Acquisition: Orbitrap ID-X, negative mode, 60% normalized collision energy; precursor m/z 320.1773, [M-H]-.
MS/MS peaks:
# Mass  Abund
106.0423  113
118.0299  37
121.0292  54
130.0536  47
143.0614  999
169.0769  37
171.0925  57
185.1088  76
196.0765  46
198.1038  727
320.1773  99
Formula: C20H23N3O
Groups: methoxy, tertiary amine, benzene ring, piperidine, imidazole
Smiles: COc1ccc(CN2CCCC(c3nc4ccccc4[nH]3)C2)cc1
